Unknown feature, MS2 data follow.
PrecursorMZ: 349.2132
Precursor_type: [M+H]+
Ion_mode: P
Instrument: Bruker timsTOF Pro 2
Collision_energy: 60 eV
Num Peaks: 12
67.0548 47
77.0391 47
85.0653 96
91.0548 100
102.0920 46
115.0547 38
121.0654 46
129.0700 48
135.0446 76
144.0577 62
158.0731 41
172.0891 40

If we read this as [M+H]+, the neutral should be 349.2132 - 1.0073 = 348.2059 Da.
10 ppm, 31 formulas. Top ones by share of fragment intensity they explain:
C19H28N2O4 +2.9 ppm, 100%
C17H25FN6O -4.2 ppm, 100%
C24H28O2 -8.6 ppm, 93%
Rather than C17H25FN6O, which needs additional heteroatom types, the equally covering C19H28N2O4 is selected (+2.9 ppm, RDBE 7).
Explained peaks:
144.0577 C10H8O+, loss of C9H21N2O3
129.0700 C10H9+, loss of C9H20N2O4
91.0548 C7H7+, loss of C12H22N2O4
85.0653 C5H9O+, loss of C14H20N2O3
77.0391 C6H5+, loss of C13H24N2O4; phenyl
The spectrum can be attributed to 1-{[4-(2-methoxyphenyl)oxan-4-yl]methyl}-3-[(oxolan-2-yl)methyl]urea, C19H28N2O4, c1cccc(C2(CNC(=O)NCC3CCCO3)CCOCC2)c1OC.
